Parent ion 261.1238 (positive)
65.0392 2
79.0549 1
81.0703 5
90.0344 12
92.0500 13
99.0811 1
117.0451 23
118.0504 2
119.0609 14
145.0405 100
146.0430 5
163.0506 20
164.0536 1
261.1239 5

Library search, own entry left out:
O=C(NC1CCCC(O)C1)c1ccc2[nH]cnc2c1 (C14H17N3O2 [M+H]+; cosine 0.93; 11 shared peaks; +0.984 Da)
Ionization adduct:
[M+H]+
Candidate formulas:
C7H16N8OS (-1.0 ppm), C14H16N2O3 (+1.7 ppm), C11H17FN2O4 (-2.7 ppm), C8H17N6O2P (+5.6 ppm); 18 CHNOPSFCl formulas within 10 ppm
Top-ranked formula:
C14H16N2O3
Connectivity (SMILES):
O=C(OCC1CCCOC1)c1cccc2[nH]ncc12
MS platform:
Bruker timsTOF Pro 2
Energy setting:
20/40/60 eV combined
CCS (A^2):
166.2
